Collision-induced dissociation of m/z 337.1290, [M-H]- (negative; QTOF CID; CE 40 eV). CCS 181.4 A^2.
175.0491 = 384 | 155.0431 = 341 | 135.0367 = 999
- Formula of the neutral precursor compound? C16H17F3N4O
- Which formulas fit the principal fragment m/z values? 175.0491 C7H6F3N2-, 155.0431 C7H5F2N2-, 135.0367 C7H4FN2-
- Moieties: urea; pyridine; trifluoromethyl
- Predicted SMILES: Cc1cc(NC(=O)NCCc2cccnc2C)cnc1C(F)(F)F
